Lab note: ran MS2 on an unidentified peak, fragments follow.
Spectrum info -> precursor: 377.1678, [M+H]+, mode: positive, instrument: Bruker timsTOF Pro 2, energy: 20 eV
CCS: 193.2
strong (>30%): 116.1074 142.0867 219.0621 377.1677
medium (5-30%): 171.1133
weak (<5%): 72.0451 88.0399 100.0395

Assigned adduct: [M+H]+. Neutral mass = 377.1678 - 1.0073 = 376.1605 Da.
The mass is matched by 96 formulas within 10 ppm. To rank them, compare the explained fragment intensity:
C11H24F3N6O3P +1.5 ppm, 99%
C20H22F2N2O3 +1.8 ppm, 99%
C10H20F4N8O3 +2.9 ppm, 99%
C14H24N4O8 +3.0 ppm, 99%
C12H26F2N4O5S +3.5 ppm, 99%
Fragment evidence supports C20H22F2N2O3 and C14H24N4O8 equally; accepted formula C20H22F2N2O3 at +1.8 ppm with RDBE 10.
Product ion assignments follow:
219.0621 C13H9F2O+, loss of C7H14N2O2
171.1133 C8H15N2O2+, loss of C12H8F2O
142.0867 C7H12NO2+, loss of C13H11F2NO
116.1074 C6H14NO+, loss of C14H9F2NO2
88.0399 C3H6NO2+, loss of C17H17F2NO
For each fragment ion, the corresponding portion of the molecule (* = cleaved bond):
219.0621 *Cc1ccc(Oc2ccccc2F)c(F)c1
171.1133 *CNC(=O)N1CCOCC1CC
142.0867 *C(=O)N1CCOCC1CC
116.1074 *N1CCOCC1CC
What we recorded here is 3-ethyl-N-{[3-fluoro-4-(2-fluorophenoxy)phenyl]methyl}morpholine-4-carboxamide, with formula C20H22F2N2O3 and SMILES CCC1COCCN1C(=O)NCc1ccc(Oc2ccccc2F)c(F)c1.
